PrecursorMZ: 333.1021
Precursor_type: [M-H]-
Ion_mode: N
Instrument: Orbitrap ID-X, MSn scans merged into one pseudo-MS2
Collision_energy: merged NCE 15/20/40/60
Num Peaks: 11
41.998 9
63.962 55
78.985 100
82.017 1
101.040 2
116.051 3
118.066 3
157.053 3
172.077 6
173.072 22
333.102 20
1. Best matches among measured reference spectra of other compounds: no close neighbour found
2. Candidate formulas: C13H20FN2O5P (0.0 ppm), C14H20ClFN2O4 (-0.6 ppm), C15H18N4O3S (-1.8 ppm), C23H14N2O (-3.7 ppm); 37 CHNOPSFCl formulas within 5 ppm
3. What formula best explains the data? C15H18N4O3S
4. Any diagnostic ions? 41.998 = cyanate
5. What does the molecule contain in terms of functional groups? amide, sulfone, benzene ring, pyrrolidine
6. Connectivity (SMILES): CS(=O)(=O)C1CCN(C(=O)Cn2cc(-c3ccccc3)nn2)C1
